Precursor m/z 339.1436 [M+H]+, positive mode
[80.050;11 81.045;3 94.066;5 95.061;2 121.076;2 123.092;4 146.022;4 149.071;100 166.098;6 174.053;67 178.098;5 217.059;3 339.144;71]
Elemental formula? C16H17F3N4O
Identify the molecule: 5-cyclopropyl-1-methyl-N-{2-[4-(trifluoromethyl)pyridin-2-yl]ethyl}-1H-pyrazole-3-carboxamide
Proposed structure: Cn1nc(C(=O)NCCc2cc(C(F)(F)F)ccn2)cc1C1CC1
Instrument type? Bruker timsTOF Pro 2
Which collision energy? stepped 20/40/60 eV
Collision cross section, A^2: 183.6
